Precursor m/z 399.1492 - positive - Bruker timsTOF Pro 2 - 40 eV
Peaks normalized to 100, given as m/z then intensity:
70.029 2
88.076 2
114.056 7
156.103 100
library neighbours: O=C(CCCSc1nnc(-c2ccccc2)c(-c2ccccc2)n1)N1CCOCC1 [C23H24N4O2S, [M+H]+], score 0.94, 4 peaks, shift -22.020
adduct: [M+H]+
candidate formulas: C11H24FN8O3PS (+1.4 ppm), C20H22N4O3S (+1.7 ppm), C12H18N10O6 (+2.1 ppm), C17H20F6N2O2 (-2.4 ppm), C13H16F6N8 (+4.3 ppm); 146 CHNOPSFCl formulas within 10 ppm
formula: C20H22N4O3S
precursor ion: C20H23N4O3S+
fragments: 156.103 C8H14NO2+; 114.056 C5H8NO2+
groups: amide; thioether; benzene ring; morpholine; furan
smiles: O=C(CCCSc1nnc(-c2ccco2)n1-c1ccccc1)N1CCOCC1
